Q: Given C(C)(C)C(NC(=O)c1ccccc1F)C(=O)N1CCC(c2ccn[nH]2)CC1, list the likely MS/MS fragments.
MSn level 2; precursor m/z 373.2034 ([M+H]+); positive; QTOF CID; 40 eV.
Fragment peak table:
```text
152.119[1.00]
123.024[0.67] C7H4FO+
194.098[0.30] C11H13FNO+
150.103[0.13]
135.092[0.04]
```
Collision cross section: 187.8
